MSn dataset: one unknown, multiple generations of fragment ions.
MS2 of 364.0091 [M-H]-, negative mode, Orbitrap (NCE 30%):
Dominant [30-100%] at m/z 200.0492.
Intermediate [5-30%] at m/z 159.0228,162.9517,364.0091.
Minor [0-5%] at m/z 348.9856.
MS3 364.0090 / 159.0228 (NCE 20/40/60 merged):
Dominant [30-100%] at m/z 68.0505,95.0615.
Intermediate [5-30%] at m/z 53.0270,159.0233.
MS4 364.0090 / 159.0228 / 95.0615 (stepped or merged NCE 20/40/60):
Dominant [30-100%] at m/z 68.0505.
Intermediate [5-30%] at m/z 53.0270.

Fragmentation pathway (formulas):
C13H13Cl2FN3O2S-, minus C8H6Cl2FN gives C5H7N2O2S-, minus O2S gives C5H7N2-
{"formula": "C13H14Cl2FN3O2S", "smiles": "Cc1cnn(C)c1S(=O)(=O)NC(C)c1cc(F)c(Cl)cc1Cl"}
